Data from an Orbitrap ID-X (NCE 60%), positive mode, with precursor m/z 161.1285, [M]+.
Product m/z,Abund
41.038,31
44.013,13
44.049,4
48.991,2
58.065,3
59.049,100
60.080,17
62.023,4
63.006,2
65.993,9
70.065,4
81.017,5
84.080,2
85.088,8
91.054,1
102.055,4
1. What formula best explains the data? C7H17N2O2+
2. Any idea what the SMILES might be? C(C)(C[N+](C)(C)C)OC(N)=O
3. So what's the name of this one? bethanechol
